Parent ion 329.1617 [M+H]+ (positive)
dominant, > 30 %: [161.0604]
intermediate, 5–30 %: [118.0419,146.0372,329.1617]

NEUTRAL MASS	328.1535
FORMULA	C17H20N4O3
FRAGMENTS	161.0604 C10H9O2+, 118.0419 C6H4N3+
SMILES	COc1ccc2oc(CN3CCOC(c4nncn4C)C3)cc2c1
INSTRUMENT	Bruker timsTOF Pro 2
COLLISION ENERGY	20/40/60 eV combined
CCS	177.2
